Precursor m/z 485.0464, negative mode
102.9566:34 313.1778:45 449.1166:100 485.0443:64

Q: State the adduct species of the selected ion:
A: [M+Cl]-
Q: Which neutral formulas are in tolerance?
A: C20H14F4N4O2S (-0.8 ppm), C16H17ClF6N2O4 (-2.5 ppm), C11H23ClF3N2O9P (-2.6 ppm), C15H17F3N6O3S2 (+3.2 ppm), C11H22F4N2O8S2 (+3.6 ppm); 193 CHNOPSFCl formulas within 5 ppm
Q: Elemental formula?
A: C20H14F4N4O2S
Q: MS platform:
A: Orbitrap ID-X
Q: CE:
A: merged NCE 15/20/60
